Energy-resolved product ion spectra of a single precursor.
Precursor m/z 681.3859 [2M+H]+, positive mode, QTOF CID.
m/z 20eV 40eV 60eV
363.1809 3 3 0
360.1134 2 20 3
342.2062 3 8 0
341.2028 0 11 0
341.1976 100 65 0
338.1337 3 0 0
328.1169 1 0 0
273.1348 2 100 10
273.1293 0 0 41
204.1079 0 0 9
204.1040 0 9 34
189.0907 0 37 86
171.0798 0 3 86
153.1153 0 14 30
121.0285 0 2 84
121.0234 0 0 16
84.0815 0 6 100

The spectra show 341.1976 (C19H25N4O2+) as the strongest signal at low energy, with 84.0815 (C5H10N+) taking its place at high energy.
Formula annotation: C19H24N4O2
Canonical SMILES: C1(Oc2ccccc2C(=O)N2CCCC(n3cncn3)C2)CCCC1
